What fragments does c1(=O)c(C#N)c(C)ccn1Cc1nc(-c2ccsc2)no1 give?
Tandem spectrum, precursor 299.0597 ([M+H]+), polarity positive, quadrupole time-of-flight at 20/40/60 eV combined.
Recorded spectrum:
strong (>30%): 119.061 [C7H7N2+] 147.056 [C8H7N2O+] 175.051 [C9H7N2O2+]
medium (5-30%): 90.034 [C6H4N+] 92.050 [C6H6N+] 117.045 [C7H5N2+]
weak (<5%): 80.050 [C5H6N+] 105.045 [C6H5N2+]
